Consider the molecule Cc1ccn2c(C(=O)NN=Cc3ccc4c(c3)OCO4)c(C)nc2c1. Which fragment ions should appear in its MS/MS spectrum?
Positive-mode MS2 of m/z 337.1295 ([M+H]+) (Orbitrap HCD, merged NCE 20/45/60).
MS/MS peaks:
93.0570 <0.062>
110.0596 <0.228>
133.0757 <0.086>
145.0757 <0.078>
146.0836 <0.115>
147.0914 <0.796>
172.0867 <0.078>
173.0710 <0.029>
188.0818 <0.181>
189.0895 <0.066>
190.0974 <0.095>
337.1294 <1.000>
